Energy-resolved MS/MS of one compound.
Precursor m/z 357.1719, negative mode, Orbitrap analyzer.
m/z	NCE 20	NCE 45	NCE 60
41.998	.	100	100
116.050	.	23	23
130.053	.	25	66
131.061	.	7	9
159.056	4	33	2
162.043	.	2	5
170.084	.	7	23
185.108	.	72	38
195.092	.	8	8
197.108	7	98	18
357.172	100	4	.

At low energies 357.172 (C22H21N4O-) dominates the spectrum; 41.998 (CNO-) does so at high energies.
Which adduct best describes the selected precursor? [M-H]-. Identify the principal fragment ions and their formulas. 197.108 C13H13N2-; 185.108 C12H13N2-; 170.084 C11H10N2-; 159.056 C9H7N2O-; 130.053 C8H6N2-; 116.050 C8H6N-; 41.998 CNO-. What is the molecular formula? C22H22N4O. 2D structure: Cc1cc(C#N)ccc1C(=O)N1CCC(Cc2nc3ccccc3[nH]2)CC1.
